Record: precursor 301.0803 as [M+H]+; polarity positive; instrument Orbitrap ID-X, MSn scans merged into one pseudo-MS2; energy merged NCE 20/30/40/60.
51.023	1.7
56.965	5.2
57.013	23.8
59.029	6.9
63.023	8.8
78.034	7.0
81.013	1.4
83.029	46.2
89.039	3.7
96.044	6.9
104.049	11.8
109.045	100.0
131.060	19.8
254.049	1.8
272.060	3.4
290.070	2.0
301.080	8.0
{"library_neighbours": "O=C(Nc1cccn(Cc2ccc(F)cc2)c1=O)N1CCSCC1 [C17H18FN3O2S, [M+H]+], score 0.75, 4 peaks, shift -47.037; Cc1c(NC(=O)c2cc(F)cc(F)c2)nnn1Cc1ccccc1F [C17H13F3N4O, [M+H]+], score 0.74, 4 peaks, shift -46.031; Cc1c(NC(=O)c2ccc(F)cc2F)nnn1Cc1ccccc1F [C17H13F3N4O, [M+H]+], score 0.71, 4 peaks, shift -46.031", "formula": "C16H13FN2OS", "fragments": "131.060 C8H7N2+; 109.045 C7H6F+; 89.039 C7H5+", "smiles": "Cn1c(SCc2ccccc2F)nc2ccccc2c1=O"}
